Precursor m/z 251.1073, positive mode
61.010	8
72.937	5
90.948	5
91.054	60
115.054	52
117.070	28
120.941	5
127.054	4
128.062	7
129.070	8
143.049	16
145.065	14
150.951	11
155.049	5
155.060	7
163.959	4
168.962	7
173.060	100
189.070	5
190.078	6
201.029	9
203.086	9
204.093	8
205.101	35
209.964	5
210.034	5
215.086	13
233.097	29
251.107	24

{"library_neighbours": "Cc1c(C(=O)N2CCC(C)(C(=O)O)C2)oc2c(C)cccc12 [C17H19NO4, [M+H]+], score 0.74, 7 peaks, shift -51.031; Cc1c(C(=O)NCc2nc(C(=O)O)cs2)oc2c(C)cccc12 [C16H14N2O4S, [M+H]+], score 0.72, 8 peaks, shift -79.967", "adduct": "[M+H]+", "formula": "C17H14O2", "fragments": "233.097 C17H13O+; 205.101 C16H13+; 173.060 C11H9O2+; 115.054 C9H7+; 91.054 C7H7+", "rdbe": "11", "class": "Furanones", "np_class": "Shikimates and Phenylpropanoids > Diazotetronic acids and derivatives", "smiles": "O=C1OCC(c2ccccc2)=C1Cc1ccccc1", "name": "Ralfuranone L", "reported_from": "Ralstonia solanacearum", "instrument": "Orbitrap ID-X", "collision_energy": "NCE 20/30/60 merged"}
